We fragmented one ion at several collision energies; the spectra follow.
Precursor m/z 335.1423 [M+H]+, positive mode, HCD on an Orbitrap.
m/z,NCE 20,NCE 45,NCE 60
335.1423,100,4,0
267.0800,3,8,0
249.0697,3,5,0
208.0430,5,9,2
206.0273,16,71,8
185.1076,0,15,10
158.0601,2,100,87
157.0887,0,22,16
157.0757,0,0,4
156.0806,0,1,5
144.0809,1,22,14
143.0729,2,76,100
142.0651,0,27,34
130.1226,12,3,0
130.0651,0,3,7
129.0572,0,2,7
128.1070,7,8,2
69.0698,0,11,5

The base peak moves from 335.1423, C17H23N2O3S+, at the lowest energy to 143.0729, C10H9N+, at the highest.
1. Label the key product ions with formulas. 206.0273 C10H8NO2S+; 144.0809 C10H10N+; 143.0729 C10H9N+; 142.0651 C10H8N+; 130.1226 C7H16NO+; 69.0698 C5H9+
2. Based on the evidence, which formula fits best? C17H22N2O3S
3. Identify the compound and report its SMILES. C1COCC(C)(CC)N1S(=O)(=O)c1c(C)ccc2ncccc12
